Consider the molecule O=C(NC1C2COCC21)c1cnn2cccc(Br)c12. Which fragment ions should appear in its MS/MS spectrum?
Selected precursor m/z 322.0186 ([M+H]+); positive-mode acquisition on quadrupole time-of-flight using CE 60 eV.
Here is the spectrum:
116.038 [1000] "C7H4N2+" | 222.951 [513] "C8H4BrN2O+" | 194.956 [392] "C7H4BrN2+" | 144.032 [246] "C8H4N2O+" | 167.945 [220] | 88.031 [123] | 89.027 [122] "C6H3N+" | 166.950 [74]
Ion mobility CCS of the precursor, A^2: 230.8
